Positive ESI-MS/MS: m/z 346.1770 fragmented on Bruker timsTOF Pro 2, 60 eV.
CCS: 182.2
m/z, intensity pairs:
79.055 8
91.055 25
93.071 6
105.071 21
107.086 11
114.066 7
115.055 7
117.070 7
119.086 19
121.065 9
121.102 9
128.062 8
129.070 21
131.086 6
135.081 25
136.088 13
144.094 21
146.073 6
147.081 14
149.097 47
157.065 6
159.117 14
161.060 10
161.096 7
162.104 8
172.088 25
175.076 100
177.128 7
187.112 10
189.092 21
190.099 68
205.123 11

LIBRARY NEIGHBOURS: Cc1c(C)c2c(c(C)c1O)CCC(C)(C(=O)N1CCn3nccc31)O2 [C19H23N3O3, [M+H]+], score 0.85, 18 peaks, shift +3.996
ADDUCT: [M+H]+
CANDIDATE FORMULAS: C18H23N3O4 (+2.5 ppm), C17H28ClNO4 (-2.8 ppm), C13H24ClN7O2 (+5.0 ppm), C13H23F4N3O3 (+6.3 ppm), C15H24F5NO2 (-8.7 ppm); 48 CHNOPSFCl formulas within 10 ppm
FORMULA: C18H23N3O4
FRAGMENTS: 175.076 C11H11O2+; 149.097 C10H13O+; 135.081 C9H11O+; 105.071 C8H9+; 91.055 C7H7+
GROUPS: amide, phenol, methoxy, benzene ring, pyrazole
SMILES: COc1cn[nH]c1NC(=O)C1(C)CCc2c(C)c(O)c(C)c(C)c2O1
